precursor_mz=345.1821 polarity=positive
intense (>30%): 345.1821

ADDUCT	[M+H]+
FORMULA	C20H20N6
RDBE	14
INSTRUMENT	Orbitrap ID-X
COLLISION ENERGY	NCE 20%
